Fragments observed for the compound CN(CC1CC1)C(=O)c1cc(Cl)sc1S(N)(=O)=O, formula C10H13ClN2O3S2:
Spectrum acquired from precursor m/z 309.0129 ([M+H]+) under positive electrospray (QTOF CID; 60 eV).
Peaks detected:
strong (>30%): 87.9956 104.9569
medium (5-30%): 116.9567 [C4H2ClS+] 119.9678 129.9517 144.9513 [C5H2ClOS+] 157.9830 [C6H5ClNS+] 208.9135 [C5H2ClO3S2+]
CCS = 161.3
